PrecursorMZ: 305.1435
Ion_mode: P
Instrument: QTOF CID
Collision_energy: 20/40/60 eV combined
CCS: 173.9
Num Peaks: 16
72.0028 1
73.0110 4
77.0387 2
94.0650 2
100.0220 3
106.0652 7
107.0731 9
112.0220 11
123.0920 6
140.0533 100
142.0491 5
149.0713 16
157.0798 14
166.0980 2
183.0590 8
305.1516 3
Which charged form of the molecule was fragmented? [M+H]+
Annotated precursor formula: C15H21N4OS+
Major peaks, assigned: 157.0798 C7H13N2S+, 149.0713 C8H9N2O+, 140.0533 C7H10NS+, 112.0220 C5H6NS+, 107.0731 C7H9N+
Assign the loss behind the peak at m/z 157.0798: C8H8N2O
Which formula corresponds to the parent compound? C15H20N4OS
SMILES: CCC(NC(=O)NCc1ccc(C)nc1)c1nc(C)cs1
